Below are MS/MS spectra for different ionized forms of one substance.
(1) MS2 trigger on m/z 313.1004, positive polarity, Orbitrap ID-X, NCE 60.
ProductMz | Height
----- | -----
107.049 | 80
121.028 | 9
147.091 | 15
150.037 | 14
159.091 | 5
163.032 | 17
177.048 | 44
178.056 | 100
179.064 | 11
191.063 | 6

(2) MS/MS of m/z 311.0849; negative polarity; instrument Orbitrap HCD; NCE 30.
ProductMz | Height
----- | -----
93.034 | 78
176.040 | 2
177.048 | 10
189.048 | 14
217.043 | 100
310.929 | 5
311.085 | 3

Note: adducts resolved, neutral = 312.0931 from 313.1004 as [M+H]+, 312.0922 from 311.0849 as [M-H]-.
formula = C17H16N2O2S
fragments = from the [M+H]+ precursor, 178.056 C9H10N2S+; 177.048 C9H9N2S+; 163.032 C8H7N2S+; 147.091 C9H11N2+; 107.049 C7H7O+
smiles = Cc1cc2nc(SCC(=O)c3ccc(O)cc3)[nH]c2cc1C
